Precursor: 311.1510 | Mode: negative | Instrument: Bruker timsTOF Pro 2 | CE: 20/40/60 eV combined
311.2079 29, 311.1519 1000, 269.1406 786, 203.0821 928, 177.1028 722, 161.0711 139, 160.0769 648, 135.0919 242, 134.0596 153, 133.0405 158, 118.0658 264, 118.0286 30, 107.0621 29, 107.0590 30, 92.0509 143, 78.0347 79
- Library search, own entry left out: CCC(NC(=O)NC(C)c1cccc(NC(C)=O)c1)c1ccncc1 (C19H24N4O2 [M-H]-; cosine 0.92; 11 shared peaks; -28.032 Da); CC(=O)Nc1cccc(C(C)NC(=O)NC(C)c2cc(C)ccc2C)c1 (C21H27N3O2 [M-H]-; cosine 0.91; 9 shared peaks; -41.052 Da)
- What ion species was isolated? [M-H]-
- Empirical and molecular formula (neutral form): C17H20N4O2
- Which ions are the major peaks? 269.1406 C15H17N4O-; 203.0821 C11H11N2O2-; 177.1028 C10H13N2O-; 160.0769 C10H10NO-; 118.0658 C8H8N-
- NEUTRAL_LOSSES: C2H2O (ketene) to 269.1406
- Annotation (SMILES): N(C(C)=O)c1cccc(C(C)NC(=O)NCc2cccnc2)c1
